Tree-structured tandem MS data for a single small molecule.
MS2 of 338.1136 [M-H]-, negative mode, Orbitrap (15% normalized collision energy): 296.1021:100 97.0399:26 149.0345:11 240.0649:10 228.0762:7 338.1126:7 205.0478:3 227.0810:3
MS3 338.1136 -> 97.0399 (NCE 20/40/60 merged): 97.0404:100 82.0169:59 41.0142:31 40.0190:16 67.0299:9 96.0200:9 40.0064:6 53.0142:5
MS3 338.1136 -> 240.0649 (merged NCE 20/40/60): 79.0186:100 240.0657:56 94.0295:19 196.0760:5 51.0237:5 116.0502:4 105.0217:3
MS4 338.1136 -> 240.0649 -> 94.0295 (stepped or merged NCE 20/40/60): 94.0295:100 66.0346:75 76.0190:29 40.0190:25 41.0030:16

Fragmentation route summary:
C18H16N3O4- -(C14H11NO3)-> C4H5N2O-
C18H16N3O4- -(C4H6N2O)-> C14H10NO3- -(C9H6O2)-> C5H4NO-
1. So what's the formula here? C18H17N3O4
2. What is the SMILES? Cc1cc(NC(=O)C(Cc2ccccc2)NC(=O)c2ccco2)no1
